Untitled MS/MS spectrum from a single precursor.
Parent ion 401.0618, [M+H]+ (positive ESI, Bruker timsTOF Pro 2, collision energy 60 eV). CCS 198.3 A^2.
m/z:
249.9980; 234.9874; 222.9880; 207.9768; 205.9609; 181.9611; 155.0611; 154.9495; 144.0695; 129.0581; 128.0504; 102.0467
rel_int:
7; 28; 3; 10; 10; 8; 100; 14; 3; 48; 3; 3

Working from [M+H]+: M = 401.0618 - 1.0073 = 400.0545 Da.
Elemental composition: C18H17BrN4O2, +2.6 ppm, RDBE 12.
Can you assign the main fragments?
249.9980 C10H9BrN3+, loss of C8H9NO2
234.9874 C10H8BrN2+, loss of C8H10N2O2
205.9609 C9H5BrN+, loss of C9H13N3O2
155.0611 C10H7N2+, loss of C8H11BrN2O2
154.9495 C6H4Br+, loss of C12H14N4O2
144.0695 C9H8N2+, loss of C9H10BrN2O2
128.0504 C9H6N+, loss of C9H12BrN3O2
It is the C18H17BrN4O2 compound drawn as O=C(NCc1cnn(-c2ccc(Br)cc2)c1)c1onc2c1CCCC2.
